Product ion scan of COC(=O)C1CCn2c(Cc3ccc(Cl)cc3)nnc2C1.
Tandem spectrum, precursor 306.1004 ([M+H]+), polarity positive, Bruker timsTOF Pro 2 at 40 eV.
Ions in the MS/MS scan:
strong (>30%): 134.0719 [C7H8N3+] 246.0804 [C13H13ClN3+] 306.1014 [C15H17ClN3O2+]
medium (5-30%): 125.0161 [C7H6Cl+] 244.0642 [C13H11ClN3+]
weak (<5%): 78.0341 80.0502 93.0448 [C5H5N2+] 95.0611 106.0657 194.0933 [C9H12N3O2+] 206.0487 [C10H9ClN3+] 207.0562 274.0756 [C14H13ClN3O+]
CCS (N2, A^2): 169.5
